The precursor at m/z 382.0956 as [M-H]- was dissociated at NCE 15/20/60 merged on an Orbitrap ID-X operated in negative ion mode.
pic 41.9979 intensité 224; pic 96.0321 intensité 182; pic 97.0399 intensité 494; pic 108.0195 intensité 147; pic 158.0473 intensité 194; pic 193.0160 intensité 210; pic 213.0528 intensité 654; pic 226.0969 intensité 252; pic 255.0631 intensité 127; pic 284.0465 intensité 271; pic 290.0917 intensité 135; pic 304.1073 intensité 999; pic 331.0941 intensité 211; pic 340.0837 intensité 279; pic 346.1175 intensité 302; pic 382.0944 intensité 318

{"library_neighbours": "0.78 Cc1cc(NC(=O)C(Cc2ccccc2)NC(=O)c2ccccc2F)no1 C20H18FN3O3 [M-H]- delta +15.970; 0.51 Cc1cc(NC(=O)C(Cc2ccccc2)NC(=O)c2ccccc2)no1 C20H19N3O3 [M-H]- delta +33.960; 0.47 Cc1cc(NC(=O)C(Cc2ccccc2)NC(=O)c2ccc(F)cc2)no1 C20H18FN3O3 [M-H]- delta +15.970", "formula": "C20H18ClN3O3", "neutral_losses": "ClH (hydrogen chloride) to 346.1175", "diagnostic_ions": "41.9979 = cyanate", "rdbe": "13", "smiles": "Cc1cc(NC(=O)C(Cc2ccccc2)NC(=O)c2ccccc2Cl)no1"}
